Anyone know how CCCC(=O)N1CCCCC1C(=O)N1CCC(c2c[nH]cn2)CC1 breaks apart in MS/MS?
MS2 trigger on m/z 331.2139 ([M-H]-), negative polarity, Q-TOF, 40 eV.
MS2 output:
high, over 30% | 150.1035
mid, 5 to 30% | 121.0764; 127.0874; 180.1026
low, up to 5% | 106.0534; 148.0875; 261.1729
CCS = 188.7
